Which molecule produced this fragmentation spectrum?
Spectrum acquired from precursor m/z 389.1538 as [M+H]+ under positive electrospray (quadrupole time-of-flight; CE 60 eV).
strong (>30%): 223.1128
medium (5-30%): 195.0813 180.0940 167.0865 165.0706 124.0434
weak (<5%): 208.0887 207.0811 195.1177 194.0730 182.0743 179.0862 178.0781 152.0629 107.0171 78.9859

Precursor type [M+H]+; M(neutral) = 389.1538 - 1.0073 = 388.1465 Da.
Within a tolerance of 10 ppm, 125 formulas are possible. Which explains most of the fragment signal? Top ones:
C19H22FN4O2P +0.2 ppm, 100%
C15H19F3N6O3 -1.4 ppm, 99%
C18H18F2N6O2 +1.5 ppm, 99%
C20H24N2O4S +2.2 ppm, 100%
C16H23F2N4O3P -2.7 ppm, 100%
Candidates C20H24N2O4S and C19H22FN4O2P share identical fragment coverage; final call C20H24N2O4S (+2.2 ppm, RDBE 10).
Fragments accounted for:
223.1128 C16H15O+, loss of C4H10N2O3S
208.0887 C15H12O+, loss of C5H13N2O3S
195.0813 C14H11O+, loss of C6H14N2O3S
180.0940 C14H12+, loss of C6H13N2O4S
179.0862 C14H11+, loss of C6H14N2O4S
167.0865 C13H11+, loss of C7H14N2O4S
165.0706 C13H9+, loss of C7H16N2O4S
152.0629 C12H8+, loss of C8H17N2O4S
124.0434 C3H10NO2S+, loss of C17H15NO2
Matched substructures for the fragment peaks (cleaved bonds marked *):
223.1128 *Cc1ccc(-c2ccc3c(c2)CC(C)O3)cc1
208.0887 *c1ccc(-c2ccc3c(c2)CC(C)O3)cc1
195.0813 *c1ccc(-c2ccc3c(c2)CC(*)O3)cc1
124.0434 *NCCS(C)(=O)=O
The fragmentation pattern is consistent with CC1Cc2cc(-c3ccc(CNC(=O)NCCS(C)(=O)=O)cc3)ccc2O1, formula C20H24N2O4S.
Can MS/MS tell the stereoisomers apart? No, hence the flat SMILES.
